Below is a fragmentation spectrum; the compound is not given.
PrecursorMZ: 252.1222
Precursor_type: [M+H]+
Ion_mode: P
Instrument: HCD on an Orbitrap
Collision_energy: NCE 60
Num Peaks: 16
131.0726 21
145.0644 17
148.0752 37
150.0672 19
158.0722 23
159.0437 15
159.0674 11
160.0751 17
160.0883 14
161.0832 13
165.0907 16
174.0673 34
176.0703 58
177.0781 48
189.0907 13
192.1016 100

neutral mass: 251.1158
precursor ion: C13H18NO4+
fragments: 192.1016 C11H14NO2+, 177.0781 C10H11NO2+, 176.0703 C10H10NO2+
neutral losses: C2H4O2 (acetic acid) to 192.1016
formula: C13H17NO4
rdbe: 6
class: Organoheterocyclic compounds / Tetrahydroisoquinolines
groups: carboxylic acid; methoxy; secondary amine; benzene ring
smiles: O=C(O)CC1NCCc2cc(OC)c(OC)cc21
